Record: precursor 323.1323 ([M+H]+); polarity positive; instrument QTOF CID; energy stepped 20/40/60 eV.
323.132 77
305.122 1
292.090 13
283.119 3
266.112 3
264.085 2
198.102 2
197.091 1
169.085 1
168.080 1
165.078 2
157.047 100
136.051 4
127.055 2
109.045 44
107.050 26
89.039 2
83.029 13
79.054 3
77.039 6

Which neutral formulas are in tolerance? C14H23FO5S (0.0 ppm), C15H16F2N4O2 (+2.8 ppm), C16H25Cl2FO (-5.0 ppm), C12H22F4O3S (+7.6 ppm), C10H19FN6O3S (+8.3 ppm); 50 CHNOPSFCl formulas within 10 ppm
Which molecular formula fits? C15H16F2N4O2
Q: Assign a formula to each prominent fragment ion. 292.090 C14H12F2N3O2+; 157.047 C8H7F2O+; 109.045 C7H6F+; 107.050 C7H7O+; 77.039 C6H5+
Structure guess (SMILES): CNC(=O)c1ccc(N(C)Cc2cccc(OC(F)F)c2)nn1
